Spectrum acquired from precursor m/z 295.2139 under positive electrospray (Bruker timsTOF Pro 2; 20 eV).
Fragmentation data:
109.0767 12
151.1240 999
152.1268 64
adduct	[M+H]+
formula	C15H26N4O2
groups	tertiary amine, carbamate, pyrazole
smiles	CN(CCN1CCOC1=O)Cc1cn(C)nc1C(C)(C)C
